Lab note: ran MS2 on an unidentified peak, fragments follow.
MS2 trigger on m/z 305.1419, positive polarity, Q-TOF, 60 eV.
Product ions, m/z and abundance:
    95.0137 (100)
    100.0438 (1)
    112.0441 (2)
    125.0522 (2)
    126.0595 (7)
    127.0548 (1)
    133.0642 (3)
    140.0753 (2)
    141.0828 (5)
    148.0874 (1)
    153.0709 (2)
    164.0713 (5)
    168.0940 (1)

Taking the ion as [M+H]+, the neutral mass is 305.1419 - 1.0073 = 304.1346 Da.
Of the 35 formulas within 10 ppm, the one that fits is C15H17FN4O2 (+3.5 ppm, RDBE 9).
Top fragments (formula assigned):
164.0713 C9H10NO2+, loss of C6H8FN3
126.0595 C6H7FN2+, loss of C9H11N2O2
95.0137 C5H3O2+, loss of C10H15FN4
Rough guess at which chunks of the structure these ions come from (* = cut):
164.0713 *CCN(CC*)C(=O)c1ccco1
126.0595 *c1ncnc(CC)c1F
95.0137 *C(=O)c1ccco1
Formula C15H17FN4O2 - structure CCc1ncnc(N2CCN(C(=O)c3ccco3)CC2)c1F.
